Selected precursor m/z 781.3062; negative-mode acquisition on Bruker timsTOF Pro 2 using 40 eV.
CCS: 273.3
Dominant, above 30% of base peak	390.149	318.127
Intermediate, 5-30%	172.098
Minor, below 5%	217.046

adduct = [2M-H]-
neutral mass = 391.1566
precursor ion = C38H49N6O8S2-
fragments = 172.098 C8H14NO3-
formula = C19H25N3O4S
rdbe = 9
groups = carboxylic acid, amide, thioether, benzene ring, imidazole
smiles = CSCc1nc2ccccc2n1CC(=O)N(CCC(=O)O)C1CCOCC1
